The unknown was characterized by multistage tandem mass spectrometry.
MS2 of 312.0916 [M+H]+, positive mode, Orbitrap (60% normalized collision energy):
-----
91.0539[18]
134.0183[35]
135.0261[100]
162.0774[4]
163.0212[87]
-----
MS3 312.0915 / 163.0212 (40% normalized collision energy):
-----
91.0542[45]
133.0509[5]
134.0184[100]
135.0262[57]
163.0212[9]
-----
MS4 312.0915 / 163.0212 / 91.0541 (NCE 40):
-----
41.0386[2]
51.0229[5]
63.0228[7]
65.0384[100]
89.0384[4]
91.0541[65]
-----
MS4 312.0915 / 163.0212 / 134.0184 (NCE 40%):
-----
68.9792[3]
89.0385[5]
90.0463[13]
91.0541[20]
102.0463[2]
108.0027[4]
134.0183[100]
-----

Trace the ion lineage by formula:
C15H14N5OS+, minus C6H7N5 gives C9H7OS+, minus CHO gives C8H6S+
{"formula": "C15H13N5OS", "smiles": "Cn1ncc2c(NCc3cc(-c4ccoc4)cs3)ncnc21"}
